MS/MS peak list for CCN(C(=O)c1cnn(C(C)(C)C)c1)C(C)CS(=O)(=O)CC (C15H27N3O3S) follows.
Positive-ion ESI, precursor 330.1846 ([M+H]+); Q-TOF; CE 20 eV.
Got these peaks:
Mz 95.0243 Int 29 = C4H3N2O+ / Mz 151.0869 Int 100 = C8H11N2O+ / Mz 180.1057 Int 32 = C7H18NO2S+ / Mz 274.1217 Int 8 = C11H20N3O3S+ / Mz 330.1849 Int 13 = C15H28N3O3S+
Ion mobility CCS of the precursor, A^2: 179.4
